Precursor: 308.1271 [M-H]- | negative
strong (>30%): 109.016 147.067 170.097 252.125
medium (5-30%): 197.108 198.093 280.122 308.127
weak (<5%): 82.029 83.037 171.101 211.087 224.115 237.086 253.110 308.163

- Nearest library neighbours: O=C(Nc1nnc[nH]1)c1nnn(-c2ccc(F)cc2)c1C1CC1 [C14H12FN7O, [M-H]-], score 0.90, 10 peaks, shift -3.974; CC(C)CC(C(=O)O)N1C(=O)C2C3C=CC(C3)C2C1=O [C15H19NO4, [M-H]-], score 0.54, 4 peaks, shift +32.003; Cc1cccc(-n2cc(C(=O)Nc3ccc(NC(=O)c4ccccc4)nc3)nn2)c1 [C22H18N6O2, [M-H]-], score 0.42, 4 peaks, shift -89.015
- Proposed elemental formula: C15H15N7O
- Predicted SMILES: c1(C2CC2)c(C(=O)Nc2nnc[nH]2)nnn1-c1ccc(C)cc1
- Identify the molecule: 5-cyclopropyl-1-(4-methylphenyl)-N-(4H-1,2,4-triazol-3-yl)-1H-1,2,3-triazole-4-carboxamide
- Which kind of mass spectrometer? Bruker timsTOF Pro 2
- Energy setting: 20 eV
- Collision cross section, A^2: 179.0
